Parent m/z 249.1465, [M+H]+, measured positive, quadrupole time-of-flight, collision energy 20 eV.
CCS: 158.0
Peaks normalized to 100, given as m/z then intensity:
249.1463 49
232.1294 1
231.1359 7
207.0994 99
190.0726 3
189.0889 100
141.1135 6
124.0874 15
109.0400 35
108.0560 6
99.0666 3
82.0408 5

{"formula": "C11H16N6O", "smiles": "CC(C)n1ncnc1CNC(=O)c1cc(C)n[nH]1", "name": "3-methyl-N-{[1-(propan-2-yl)-1H-1,2,4-triazol-5-yl]methyl}-1H-pyrazole-5-carboxamide"}
